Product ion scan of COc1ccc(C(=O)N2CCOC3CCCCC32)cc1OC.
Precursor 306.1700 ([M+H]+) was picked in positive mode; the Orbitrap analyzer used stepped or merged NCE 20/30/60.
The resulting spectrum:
(79.0539, 8) <C6H7+>
(81.0696, 5) <C6H9+>
(94.0410, 4) <C6H6O+>
(95.0488, 4) <C6H7O+>
(109.0645, 4) <C7H9O+>
(122.0359, 6) <C7H6O2+>
(137.0594, 3) <C8H9O2+>
(155.0699, 10)
(165.0546, 100) <C9H9O3+>
(306.1703, 36) <C17H24NO4+>
